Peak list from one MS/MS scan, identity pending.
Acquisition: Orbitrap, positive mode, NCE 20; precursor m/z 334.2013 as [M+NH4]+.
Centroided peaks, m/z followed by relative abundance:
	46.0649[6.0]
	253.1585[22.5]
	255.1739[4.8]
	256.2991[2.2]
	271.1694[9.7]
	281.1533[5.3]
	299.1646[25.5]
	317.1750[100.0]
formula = C19H24O4
smiles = C1(=O)OC(=O)C2=CC(C)(C=C)CCC2(O)C2=C1C(C)(C)CCC2
